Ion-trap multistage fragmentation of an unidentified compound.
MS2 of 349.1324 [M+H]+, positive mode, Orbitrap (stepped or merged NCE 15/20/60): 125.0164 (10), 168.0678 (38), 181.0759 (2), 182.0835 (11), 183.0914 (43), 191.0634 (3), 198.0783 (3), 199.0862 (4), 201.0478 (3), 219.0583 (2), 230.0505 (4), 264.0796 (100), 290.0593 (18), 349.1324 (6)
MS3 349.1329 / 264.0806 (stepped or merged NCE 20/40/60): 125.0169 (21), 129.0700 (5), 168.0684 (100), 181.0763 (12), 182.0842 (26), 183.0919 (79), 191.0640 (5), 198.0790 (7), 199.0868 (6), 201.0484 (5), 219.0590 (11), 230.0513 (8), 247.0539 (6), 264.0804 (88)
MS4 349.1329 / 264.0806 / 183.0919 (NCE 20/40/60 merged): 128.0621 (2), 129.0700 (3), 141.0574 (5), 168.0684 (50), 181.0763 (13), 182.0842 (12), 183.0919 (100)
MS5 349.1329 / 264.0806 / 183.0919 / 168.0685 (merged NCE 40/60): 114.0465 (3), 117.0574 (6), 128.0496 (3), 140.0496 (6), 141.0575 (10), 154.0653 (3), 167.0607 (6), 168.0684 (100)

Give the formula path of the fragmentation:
C16H21N4O3S+, minus C4H7NO gives C12H14N3O2S+, minus H3NO2S gives C12H11N2+, minus CH3 gives C11H8N2+
FORMULA	C16H20N4O3S
SMILES	Cc1cccc(Nc2ccncc2S(=O)(=O)NC(=O)NC(C)C)c1
NAME	Torasemide
